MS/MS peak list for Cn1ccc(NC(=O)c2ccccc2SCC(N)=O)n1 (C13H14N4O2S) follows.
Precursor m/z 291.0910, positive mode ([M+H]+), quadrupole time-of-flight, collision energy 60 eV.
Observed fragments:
strong (>30%): 109.0110 [C6H5S+] 137.0061 [C7H5OS+] 152.0170 [C7H6NOS+]
medium (5-30%): 77.0394 [C6H5+] 80.0503 96.0562 [C4H6N3+] 98.0718 [C4H8N3+] 105.0341 [C7H5O+] 108.0032 [C6H4S+] 110.0718 121.0111 [C7H5S+] 134.0063 [C7H4NS+] 135.9980
weak (<5%): 65.0393 81.0455 [C4H5N2+] 90.0339 [C6H4N+] 97.0110 124.0218 [C6H6NS+] 149.0062 [C8H5OS+]
